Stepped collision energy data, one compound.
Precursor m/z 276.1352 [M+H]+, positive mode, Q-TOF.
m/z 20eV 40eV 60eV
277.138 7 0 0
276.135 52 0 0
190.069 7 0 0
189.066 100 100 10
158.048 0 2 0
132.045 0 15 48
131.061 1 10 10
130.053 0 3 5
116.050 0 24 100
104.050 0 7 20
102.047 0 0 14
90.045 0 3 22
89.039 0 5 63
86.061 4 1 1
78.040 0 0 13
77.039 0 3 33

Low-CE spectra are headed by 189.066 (C10H9N2O2+); high-CE spectra are headed by 116.050 (C8H6N+).
1. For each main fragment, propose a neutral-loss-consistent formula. 189.066 C10H9N2O2+; 131.061 C8H7N2+; 116.050 C8H6N+; 104.050 C7H6N+; 102.047 C8H6+; 89.039 C7H5+; 77.039 C6H5+
2. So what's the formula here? C14H17N3O3
3. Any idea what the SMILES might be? OCc1nc(-c2cccc(CN3CCOCC3)c2)no1
4. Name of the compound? (3-{3-[(morpholin-4-yl)methyl]phenyl}-1,2,4-oxadiazol-5-yl)methanol
